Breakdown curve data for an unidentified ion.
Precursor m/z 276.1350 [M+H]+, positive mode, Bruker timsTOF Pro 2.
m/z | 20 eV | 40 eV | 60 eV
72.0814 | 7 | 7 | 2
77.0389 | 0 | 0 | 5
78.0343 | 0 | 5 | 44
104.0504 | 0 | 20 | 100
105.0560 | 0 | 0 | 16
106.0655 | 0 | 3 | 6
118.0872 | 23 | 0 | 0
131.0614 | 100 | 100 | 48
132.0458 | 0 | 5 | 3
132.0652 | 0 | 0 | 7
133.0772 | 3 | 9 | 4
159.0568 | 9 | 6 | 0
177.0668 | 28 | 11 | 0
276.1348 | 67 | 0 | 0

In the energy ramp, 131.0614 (C8H7N2+) starts as the base peak and 104.0504 (C7H6N+) ends as it.
fragments: 131.0614 C8H7N2+; 118.0872 C5H12NO2+; 104.0504 C7H6N+; 78.0343 C5H4N+
formula: C14H17N3O3
smiles: CCN(C(=O)Cc1cnn2ccccc12)C(C)C(=O)O
name: 2-(N-ethyl-2-{pyrazolo[1,5-a]pyridin-3-yl}acetamido)propanoic acid
